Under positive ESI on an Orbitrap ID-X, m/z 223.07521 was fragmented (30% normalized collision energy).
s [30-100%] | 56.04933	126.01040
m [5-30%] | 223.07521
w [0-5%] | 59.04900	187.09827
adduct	[M+H]+
candidate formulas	C7H12ClFN4O (-2.0 ppm), C7H14N2O4S (+2.3 ppm), C10H11ClN4 (+3.2 ppm), C8H10N6S (-3.7 ppm); 9 CHNOPSFCl formulas within 5 ppm
formula	C10H11ClN4
fragments	126.01040 C6H5ClN+; 56.04933 C3H6N+
class	Pyridines and derivatives / Halopyridines
np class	Alkaloids > Nicotinic acid alkaloids > Pyridine alkaloids
name	Acetamiprid
smiles	c1(CN(C)C(C)=NC#N)ccc(Cl)nc1
reported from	Streptomyces canus
